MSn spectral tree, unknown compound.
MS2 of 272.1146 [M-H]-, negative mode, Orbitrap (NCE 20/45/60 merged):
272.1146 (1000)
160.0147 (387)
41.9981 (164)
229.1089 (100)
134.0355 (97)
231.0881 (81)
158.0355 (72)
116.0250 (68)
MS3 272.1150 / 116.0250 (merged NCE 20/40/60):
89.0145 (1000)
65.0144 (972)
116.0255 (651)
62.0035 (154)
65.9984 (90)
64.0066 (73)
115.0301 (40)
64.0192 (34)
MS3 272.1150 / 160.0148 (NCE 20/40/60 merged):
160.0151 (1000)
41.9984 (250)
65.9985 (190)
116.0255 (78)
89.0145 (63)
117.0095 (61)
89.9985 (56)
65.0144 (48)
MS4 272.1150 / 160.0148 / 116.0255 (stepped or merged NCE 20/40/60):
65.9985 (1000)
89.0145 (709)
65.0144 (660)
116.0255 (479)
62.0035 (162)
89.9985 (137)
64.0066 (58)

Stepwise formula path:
C13H14N5O2-, minus C7H12N2O2 gives C6H2N3-
1. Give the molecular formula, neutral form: C13H15N5O2
2. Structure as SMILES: Cc1noc(-c2ccc(NC(=O)N3CCCC3)cn2)n1
